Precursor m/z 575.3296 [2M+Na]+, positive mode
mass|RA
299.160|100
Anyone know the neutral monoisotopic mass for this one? 276.1699. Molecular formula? C13H20N6O. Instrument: Bruker timsTOF Pro 2. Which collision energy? 20 eV. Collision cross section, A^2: 246.0.
